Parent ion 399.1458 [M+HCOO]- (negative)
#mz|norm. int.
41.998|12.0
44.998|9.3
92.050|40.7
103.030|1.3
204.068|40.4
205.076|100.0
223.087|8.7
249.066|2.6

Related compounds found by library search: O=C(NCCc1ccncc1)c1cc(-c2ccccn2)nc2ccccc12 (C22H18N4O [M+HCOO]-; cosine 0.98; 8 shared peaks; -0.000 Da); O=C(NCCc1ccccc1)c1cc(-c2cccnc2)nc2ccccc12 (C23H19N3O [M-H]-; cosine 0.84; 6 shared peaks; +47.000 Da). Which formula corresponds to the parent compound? C22H18N4O. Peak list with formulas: 205.076 C14H9N2-; 92.050 C6H6N-; 41.998 CNO-. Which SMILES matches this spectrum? c1c(-c2ccncc2)nc2ccccc2c1C(=O)NCCc1ccncc1. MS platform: Orbitrap ID-X. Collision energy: 60% (normalized).
